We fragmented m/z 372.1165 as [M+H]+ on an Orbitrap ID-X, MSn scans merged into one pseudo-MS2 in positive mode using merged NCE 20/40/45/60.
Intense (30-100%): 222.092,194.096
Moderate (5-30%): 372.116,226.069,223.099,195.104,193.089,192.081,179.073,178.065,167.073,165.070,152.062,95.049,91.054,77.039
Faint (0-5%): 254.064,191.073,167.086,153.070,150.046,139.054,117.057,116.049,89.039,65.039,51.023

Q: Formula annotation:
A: C22H17N3OS
Q: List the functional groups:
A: benzene ring; imidazole; thiazole
Q: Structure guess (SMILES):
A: Cc1cc(C=c2sc3nc4ccccc4n3c2=O)c(C)n1-c1ccccc1
Q: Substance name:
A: ITX3
